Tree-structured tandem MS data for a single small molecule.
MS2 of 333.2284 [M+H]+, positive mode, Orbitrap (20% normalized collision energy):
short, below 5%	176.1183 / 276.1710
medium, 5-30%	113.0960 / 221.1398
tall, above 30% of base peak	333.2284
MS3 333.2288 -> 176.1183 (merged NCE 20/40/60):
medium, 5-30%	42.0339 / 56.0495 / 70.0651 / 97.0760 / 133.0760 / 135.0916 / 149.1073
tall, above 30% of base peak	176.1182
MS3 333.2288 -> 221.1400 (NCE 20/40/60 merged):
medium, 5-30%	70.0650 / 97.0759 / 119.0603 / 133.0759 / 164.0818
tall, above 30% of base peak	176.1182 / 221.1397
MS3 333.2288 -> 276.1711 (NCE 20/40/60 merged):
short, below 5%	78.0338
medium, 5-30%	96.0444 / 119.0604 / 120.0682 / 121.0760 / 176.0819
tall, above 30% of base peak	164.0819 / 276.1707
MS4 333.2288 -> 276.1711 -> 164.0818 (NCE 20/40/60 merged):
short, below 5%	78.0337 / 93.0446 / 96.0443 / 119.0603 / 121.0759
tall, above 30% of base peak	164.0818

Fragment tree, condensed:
C18H29N4O2+ -(C8H15NO2)-> C10H14N3+
C18H29N4O2+ -(C7H12O)-> C11H17N4O+
C18H29N4O2+ -(C3H7N)-> C15H22N3O2+ -(C7H12O)-> C8H10N3O+
{"formula": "C18H28N4O2", "smiles": "n1c(C(=O)NCC2(C)CCCCO2)cccc1N1CCN(C)CC1"}
